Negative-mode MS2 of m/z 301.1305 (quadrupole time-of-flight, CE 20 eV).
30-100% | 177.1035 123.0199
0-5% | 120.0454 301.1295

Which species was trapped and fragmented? [M-H]-
Formulas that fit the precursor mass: C15H18N4O3 (-0.4 ppm), C15H26O2S2 (+1.2 ppm), C8H23FN6OS2 (+6.3 ppm), C10H24FN2O5P (-9.6 ppm); 33 CHNOPSFCl formulas within 10 ppm
Predicted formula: C15H18N4O3
Inferred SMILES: Cc1cc(NC(=O)N2CCN(c3cccc(O)c3)CC2)no1
Substance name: 4-(3-hydroxyphenyl)-N-(5-methyl-1,2-oxazol-3-yl)piperazine-1-carboxamide
